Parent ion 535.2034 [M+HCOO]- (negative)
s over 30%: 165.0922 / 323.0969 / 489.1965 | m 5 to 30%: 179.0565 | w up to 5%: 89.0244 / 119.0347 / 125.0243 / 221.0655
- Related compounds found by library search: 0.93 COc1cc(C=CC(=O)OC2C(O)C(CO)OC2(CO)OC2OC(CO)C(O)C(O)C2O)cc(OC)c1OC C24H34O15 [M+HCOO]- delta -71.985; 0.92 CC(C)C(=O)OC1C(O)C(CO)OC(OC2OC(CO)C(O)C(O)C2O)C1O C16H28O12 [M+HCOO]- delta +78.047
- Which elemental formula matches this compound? C22H34O12
- Main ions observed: 489.1965 C22H33O12-; 323.0969 C12H19O10-; 221.0655 C8H13O7-; 179.0565 C6H11O6-; 165.0922 C10H13O2-; 125.0243 C6H5O3-; 119.0347 C4H7O4-; 89.0244 C3H5O3-
- Chemical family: Organic oxygen compounds > Organooxygen compounds > Carbohydrates and carbohydrate conjugates
- What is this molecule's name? jasminoside R
- Resolved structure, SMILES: CC1=C(C(=O)OC2OC(COC3OC(CO)C(O)C(O)C3O)C(O)C(O)C2O)C(C)(C)CC=C1
- Instrument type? Orbitrap ID-X
- Collision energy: NCE 15
